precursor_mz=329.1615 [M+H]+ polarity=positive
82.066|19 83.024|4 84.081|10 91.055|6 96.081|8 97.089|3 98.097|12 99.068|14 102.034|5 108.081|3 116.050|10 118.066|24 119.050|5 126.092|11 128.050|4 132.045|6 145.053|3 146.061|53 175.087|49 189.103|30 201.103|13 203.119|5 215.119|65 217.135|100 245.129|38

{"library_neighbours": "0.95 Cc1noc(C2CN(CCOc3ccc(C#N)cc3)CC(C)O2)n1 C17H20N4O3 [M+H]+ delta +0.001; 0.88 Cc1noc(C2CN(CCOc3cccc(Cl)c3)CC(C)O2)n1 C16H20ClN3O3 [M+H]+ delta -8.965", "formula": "C17H20N4O3", "fragments": "217.135 C13H17N2O+; 215.119 C13H15N2O+; 146.061 C9H8NO+", "smiles": "Cc1noc(C2CN(CCOc3cccc(C#N)c3)CC(C)O2)n1", "name": "3-{2-[(2R,6R)-2-methyl-6-(3-methyl-1,2,4-oxadiazol-5-yl)morpholin-4-yl]ethoxy}benzonitrile", "instrument": "Bruker timsTOF Pro 2", "collision_energy": "40 eV", "ccs": "189.9"}
